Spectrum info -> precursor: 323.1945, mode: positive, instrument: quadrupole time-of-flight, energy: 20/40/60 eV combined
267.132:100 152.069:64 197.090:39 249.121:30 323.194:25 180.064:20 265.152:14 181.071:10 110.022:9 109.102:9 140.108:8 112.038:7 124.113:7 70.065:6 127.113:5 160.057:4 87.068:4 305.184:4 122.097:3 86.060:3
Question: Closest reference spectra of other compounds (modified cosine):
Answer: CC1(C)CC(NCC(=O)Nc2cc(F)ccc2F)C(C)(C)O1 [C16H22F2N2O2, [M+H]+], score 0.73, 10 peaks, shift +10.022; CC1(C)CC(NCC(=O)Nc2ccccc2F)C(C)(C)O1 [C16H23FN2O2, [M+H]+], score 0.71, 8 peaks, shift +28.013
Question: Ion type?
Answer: [M+H]+
Question: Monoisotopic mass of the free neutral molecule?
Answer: 322.1868
Question: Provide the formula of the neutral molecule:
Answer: C15H25F3N2O2
Question: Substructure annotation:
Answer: lactam; secondary amine; trifluoromethyl
Question: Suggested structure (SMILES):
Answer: CC1(C)CC(NC2CCCN(CC(F)(F)F)C2=O)C(C)(C)O1
